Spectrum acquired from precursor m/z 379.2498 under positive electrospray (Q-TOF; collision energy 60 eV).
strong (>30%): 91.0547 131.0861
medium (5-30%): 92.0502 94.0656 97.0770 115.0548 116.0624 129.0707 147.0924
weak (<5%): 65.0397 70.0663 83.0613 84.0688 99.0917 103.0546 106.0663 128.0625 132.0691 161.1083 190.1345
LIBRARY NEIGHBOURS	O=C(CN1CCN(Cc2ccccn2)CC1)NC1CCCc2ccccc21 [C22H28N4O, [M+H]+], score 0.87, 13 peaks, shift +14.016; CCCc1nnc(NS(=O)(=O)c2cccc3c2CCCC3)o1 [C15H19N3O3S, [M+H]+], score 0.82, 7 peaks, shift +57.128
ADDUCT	[M+H]+
CANDIDATE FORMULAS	C23H30N4O (+1.5 ppm), C15H34N6O3S (+3.2 ppm), C18H30F4N4 (+4.9 ppm); 29 CHNOPSFCl formulas within 10 ppm
FORMULA	C23H30N4O
PRECURSOR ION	C23H31N4O+
DIAGNOSTIC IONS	91.0547 = benzyl/tropylium
GROUPS	amide, tertiary amine, benzene ring, pyridine, piperazine
SMILES	CN(C(=O)CN1CCN(Cc2cccnc2)CC1)C1CCCc2ccccc21
NAME	N-methyl-2-{4-[(pyridin-3-yl)methyl]piperazin-1-yl}-N-(1,2,3,4-tetrahydronaphthalen-1-yl)acetamide
